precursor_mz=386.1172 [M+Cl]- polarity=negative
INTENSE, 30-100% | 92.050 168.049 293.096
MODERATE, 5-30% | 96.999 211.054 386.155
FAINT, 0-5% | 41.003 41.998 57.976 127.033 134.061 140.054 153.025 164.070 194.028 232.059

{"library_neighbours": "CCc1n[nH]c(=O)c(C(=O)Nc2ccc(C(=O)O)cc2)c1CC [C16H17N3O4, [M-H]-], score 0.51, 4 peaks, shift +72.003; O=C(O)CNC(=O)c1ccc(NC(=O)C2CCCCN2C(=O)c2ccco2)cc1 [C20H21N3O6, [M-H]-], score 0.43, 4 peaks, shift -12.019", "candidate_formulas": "C9H24F2N5O5P (-1.5 ppm), C9H24F3N7S2 (-2.5 ppm), C16H22ClN5O2 (+4.5 ppm); 28 CHNOPSFCl formulas within 5 ppm", "formula": "C16H22ClN5O2", "precursor_ion": "C16H22Cl2N5O2-", "rdbe": "8", "smiles": "Cc1cc(CC(=O)NC2CC(Cn3cc(Cl)cn3)CC2O)n(C)n1", "instrument": "Orbitrap ID-X, MSn scans merged into one pseudo-MS2", "collision_energy": "NCE 20/30/40/60 merged"}
